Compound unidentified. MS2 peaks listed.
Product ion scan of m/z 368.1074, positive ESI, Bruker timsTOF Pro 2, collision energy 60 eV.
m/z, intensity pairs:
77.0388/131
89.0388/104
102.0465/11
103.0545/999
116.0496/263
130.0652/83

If [M+H]+ is correct, the neutral compound is 368.1074 - 1.0073 = 367.1001 Da.
Formula: C19H17N3O3S, +2.9 ppm, RDBE 13 (one of 115 candidates at 10 ppm).
Explained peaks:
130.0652 C9H8N+, loss of C10H10N2O3S
116.0496 C8H6N+, loss of C11H12N2O3S
89.0388 C7H5+, loss of C12H13N3O3S
77.0388 C6H5+, loss of C13H13N3O3S; phenyl
Rough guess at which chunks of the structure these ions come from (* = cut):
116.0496 *Cc1ccccc1C#N
89.0388 *Cc1ccccc1*
77.0388 *c1ccccc1
The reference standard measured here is 1-(2-cyanophenyl)-N-methyl-N-[(2-phenyl-1,3-oxazol-4-yl)methyl]methanesulfonamide, C19H17N3O3S, CN(Cc1coc(-c2ccccc2)n1)S(=O)(=O)Cc1ccccc1C#N.
